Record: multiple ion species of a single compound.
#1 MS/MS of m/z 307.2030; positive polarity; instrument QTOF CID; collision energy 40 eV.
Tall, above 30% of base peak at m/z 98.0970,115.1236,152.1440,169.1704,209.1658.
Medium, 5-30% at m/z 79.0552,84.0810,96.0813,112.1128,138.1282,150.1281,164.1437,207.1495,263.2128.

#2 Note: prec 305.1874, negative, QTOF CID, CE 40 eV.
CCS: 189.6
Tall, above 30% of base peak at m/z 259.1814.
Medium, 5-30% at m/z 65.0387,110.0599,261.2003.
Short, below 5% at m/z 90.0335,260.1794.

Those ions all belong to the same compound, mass 306.1957 from 307.2030 as [M+H]+, 306.1947 from 305.1874 as [M-H]-.
Formula: C17H26N2O3
Fragments: from the [M+H]+ precursor, 209.1658 C12H21N2O+, 169.1704 C10H21N2+, 152.1440 C10H18N+, 115.1236 C6H15N2+, 98.0970 C6H12N+
Smiles: O=C(O)C1(C(=O)NCC2CCCN(CC3CC3)C2)CC=CC1
